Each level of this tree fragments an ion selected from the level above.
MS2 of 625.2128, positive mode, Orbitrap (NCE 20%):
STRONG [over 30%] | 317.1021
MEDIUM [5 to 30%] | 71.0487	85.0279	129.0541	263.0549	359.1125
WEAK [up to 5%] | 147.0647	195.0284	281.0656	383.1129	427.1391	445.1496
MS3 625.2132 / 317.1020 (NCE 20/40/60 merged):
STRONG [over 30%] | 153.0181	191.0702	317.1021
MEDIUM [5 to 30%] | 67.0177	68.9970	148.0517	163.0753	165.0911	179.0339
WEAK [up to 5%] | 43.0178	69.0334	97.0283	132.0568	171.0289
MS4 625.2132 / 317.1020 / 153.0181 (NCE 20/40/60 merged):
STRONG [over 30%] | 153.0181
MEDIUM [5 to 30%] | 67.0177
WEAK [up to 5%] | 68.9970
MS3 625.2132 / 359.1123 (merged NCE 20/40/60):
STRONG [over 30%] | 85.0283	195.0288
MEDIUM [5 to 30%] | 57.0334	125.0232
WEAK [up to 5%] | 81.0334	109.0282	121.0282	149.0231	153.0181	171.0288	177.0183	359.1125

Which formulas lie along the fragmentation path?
C29H37O15+, minus C12H20O9 gives C17H17O6+, minus C10H12O2 gives C7H5O4+
C29H37O15+, minus C10H18O8 gives C19H19O7+
adduct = [M+H]+
formula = C29H36O15
class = Flavonoids
smiles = COc1ccc(C2CC(=O)c3c(O)cc(OC4OC(COC5OC(C)C(O)C(O)C5O)C(O)C(O)C4O)cc3O2)cc1OC
name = Methyl hesperidin
